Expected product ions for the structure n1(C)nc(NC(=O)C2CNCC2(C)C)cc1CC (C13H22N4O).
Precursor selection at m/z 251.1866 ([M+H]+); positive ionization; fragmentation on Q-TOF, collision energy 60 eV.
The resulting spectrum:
strong (>30%): 96.0565 [C4H6N3+] 97.0652 [C6H9O+] 98.0722 [C4H8N3+] 110.0721 [C5H8N3+] 126.1035 [C6H12N3+]
medium (5-30%): 81.0459 [C4H5N2+] 111.0800 [C7H11O+] 124.0511 [C5H6N3O+]
Collision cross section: 163.1
